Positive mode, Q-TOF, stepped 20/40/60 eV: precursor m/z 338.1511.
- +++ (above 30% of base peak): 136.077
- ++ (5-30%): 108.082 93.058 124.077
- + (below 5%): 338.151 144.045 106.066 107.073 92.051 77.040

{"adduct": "[M+H]+", "neutral_mass": "337.1426", "precursor_ion": "C19H20N3O3+", "fragments": "144.045 C9H6NO+, 136.077 C8H10NO+, 124.077 C7H10NO+, 108.082 C7H10N+, 93.058 C6H7N+", "formula": "C19H19N3O3", "rdbe": "12", "groups": "amide, benzene ring, pyridine", "smiles": "N(Cc1c(C)cc(C)[nH]c1=O)C(=O)c1c(-c2ccccc2)noc1C"}
